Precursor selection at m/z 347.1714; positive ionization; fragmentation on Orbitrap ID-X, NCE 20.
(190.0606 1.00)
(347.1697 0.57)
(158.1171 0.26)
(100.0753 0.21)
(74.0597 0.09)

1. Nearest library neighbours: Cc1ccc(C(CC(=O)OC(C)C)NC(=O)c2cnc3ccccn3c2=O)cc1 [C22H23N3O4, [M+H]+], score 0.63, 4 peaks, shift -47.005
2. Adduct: [M+H]+
3. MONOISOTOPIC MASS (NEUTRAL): 346.1641
4. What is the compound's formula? C17H22N4O4
5. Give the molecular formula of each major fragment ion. 190.0606 C9H8N3O2+, 158.1171 C8H16NO2+, 100.0753 C5H10NO+, 74.0597 C3H8NO+
6. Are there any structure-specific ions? 100.0753 = methylene-morpholinium
7. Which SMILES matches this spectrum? Cn1nc(-c2ccco2)cc1NC(=O)N1CCOC2(CCCOC2)C1
